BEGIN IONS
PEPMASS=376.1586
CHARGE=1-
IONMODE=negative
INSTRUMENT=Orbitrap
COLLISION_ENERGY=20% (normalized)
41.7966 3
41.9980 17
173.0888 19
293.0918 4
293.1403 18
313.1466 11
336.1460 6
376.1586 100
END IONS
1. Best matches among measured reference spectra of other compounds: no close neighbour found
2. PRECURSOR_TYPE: [M-H]-
3. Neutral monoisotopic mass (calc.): 377.1663
4. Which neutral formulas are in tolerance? C15H25ClF5N3 (+0.4 ppm), C18H21F2N5O2 (-1.2 ppm), C17H25F2NO6 (+2.3 ppm), C15H22F3N5O3 (-4.2 ppm), C12H26ClF2N5O4 (+4.6 ppm); 40 CHNOPSFCl formulas within 5 ppm
5. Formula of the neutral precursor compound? C18H21F2N5O2
6. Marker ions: 41.9980 = cyanate
7. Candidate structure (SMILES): CC(C)Cn1ncc(C(=O)Nc2ccc3c(c2)CCN3C(N)=O)c1C(F)F
